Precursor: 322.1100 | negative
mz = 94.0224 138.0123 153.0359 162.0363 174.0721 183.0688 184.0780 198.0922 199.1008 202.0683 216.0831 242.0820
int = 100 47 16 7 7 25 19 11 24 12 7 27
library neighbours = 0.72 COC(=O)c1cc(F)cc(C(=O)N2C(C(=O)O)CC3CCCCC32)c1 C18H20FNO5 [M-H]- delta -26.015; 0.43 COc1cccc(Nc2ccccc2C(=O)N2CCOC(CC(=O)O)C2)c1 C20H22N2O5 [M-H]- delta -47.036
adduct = [M-H]-
formula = C16H18FNO5
fragments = 242.0820 C14H12NO3-, 202.0683 C12H9FNO-, 198.0922 C13H12NO-, 184.0780 C9H11FNO2-, 162.0363 C9H5FNO-, 153.0359 C8H6FO2-, 138.0123 C7H3FO2-, 94.0224 C6H3F-
name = 1-[3-fluoro-5-(methoxycarbonyl)benzoyl]-3-methylpiperidine-2-carboxylic acid
smiles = COC(=O)c1cc(F)cc(C(=O)N2CCCC(C)C2C(=O)O)c1
instrument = Bruker timsTOF Pro 2
collision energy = 60 eV
ccs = 175.7
